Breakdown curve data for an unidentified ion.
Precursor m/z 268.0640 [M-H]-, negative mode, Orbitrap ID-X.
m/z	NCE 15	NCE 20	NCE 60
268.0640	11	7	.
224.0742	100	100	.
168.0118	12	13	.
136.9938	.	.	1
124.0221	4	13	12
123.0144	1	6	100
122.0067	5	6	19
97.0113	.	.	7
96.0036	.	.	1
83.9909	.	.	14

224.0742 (C11H14NO2S-) is most intense at low collision energy but is overtaken by 123.0144 (C6H5NS-) at high collision energy.
1. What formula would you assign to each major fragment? 224.0742 C11H14NO2S-, 168.0118 C7H6NO2S-, 124.0221 C6H6NS-, 123.0144 C6H5NS-, 122.0067 C6H4NS-
2. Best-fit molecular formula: C12H15NO4S
3. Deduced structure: CC(C)(C)OC(=O)N1CCc2sc(C(=O)O)cc21
